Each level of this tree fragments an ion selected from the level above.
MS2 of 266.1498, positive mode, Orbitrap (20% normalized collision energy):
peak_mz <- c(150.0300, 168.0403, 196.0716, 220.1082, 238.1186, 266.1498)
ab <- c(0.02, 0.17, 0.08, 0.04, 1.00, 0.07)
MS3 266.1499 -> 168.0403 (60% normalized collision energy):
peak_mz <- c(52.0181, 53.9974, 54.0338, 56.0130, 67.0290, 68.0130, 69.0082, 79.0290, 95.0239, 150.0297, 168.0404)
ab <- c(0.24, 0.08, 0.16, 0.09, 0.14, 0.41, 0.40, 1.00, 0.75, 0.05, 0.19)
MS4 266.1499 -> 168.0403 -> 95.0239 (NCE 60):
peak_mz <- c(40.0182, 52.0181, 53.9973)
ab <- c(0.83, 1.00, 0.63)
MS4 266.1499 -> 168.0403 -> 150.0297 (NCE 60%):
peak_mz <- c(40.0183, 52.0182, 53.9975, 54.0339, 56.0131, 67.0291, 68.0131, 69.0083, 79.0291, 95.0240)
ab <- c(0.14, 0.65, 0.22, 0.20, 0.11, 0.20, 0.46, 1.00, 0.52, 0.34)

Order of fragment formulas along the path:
C13H20N3O3+ -(C7H14)-> C6H6N3O3+ -(C2H3NO2)-> C4H3N2O+
C13H20N3O3+ -(C7H14)-> C6H6N3O3+ -(H2O)-> C6H4N3O2+
1. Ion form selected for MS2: [M+H]+
2. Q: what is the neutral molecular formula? C13H19N3O3
3. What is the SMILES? CC(C(=O)Nc1n[nH]c(C(=O)OCC)c1C)C1CC1
